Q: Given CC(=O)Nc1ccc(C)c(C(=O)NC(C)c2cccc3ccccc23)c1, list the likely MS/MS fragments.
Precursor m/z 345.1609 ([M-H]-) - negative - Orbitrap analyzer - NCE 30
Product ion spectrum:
INTENSE (above 30% of base peak)	148.0762 [C9H10NO-]	303.1489 [C20H19N2O-]	345.1587 [C22H21N2O2-]
MODERATE (5-30%)	196.0763 [C13H10NO-]	330.1371 [C21H18N2O2-]
